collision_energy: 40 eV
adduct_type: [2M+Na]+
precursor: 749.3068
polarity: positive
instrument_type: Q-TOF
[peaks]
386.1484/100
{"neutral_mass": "363.1583", "formula": "C21H21N3O3"}
